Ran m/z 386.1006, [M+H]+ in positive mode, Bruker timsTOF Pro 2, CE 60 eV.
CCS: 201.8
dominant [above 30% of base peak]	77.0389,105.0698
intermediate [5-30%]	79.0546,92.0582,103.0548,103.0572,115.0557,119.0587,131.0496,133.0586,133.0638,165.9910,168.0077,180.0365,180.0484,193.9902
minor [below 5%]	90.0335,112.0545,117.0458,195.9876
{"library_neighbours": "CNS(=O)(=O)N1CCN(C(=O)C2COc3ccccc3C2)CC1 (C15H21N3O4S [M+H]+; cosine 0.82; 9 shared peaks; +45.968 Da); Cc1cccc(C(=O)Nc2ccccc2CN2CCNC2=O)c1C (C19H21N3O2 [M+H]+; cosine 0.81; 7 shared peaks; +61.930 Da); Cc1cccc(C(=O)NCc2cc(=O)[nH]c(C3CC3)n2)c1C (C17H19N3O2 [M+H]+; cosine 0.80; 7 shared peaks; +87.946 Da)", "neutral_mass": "385.0942", "formula": "C18H16ClN5O3", "diagnostic_ions": "77.0389 = phenyl", "rdbe": "13", "smiles": "COc1cc(-n2cnnn2)c(Cl)cc1C(=O)NC1CCOc2ccccc21"}
